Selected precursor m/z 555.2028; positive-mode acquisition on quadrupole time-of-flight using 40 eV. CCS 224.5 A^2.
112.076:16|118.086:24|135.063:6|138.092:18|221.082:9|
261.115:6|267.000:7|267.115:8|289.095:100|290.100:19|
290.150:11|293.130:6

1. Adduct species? [2M+Na]+
2. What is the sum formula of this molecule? C13H15FN2O3
3. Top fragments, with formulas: 112.076 C6H10NO+
4. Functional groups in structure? amide, lactam, phenol, benzene ring, aryl fluoride
5. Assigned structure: N1C(=O)CC(C)CC1C(=O)Nc1cccc(F)c1O
